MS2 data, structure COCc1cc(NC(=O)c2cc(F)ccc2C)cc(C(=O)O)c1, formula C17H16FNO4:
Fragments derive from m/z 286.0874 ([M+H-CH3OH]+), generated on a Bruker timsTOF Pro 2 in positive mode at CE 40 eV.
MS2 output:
- 77.0393/9
- 83.0308/7
- 92.0503/26
- 102.0346/5
- 104.0504/6
- 106.0297/7
- 109.0456/85 C7H6F+
- 120.0449/16 C7H6NO+
- 130.0293/13 C8H4NO+
- 137.0410/93 C8H6FO+
- 148.0396/38 C8H6NO2+
- 158.0243/4
- 165.0707/6
- 176.0349/100 C9H6NO3+
- 183.0601/8
- 196.0683/7
- 197.0758/6
- 212.0863/6 C14H11FN+
- 222.0716/10 C15H9FN+
- 240.0824/6 C15H11FNO+
CCS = 180.6
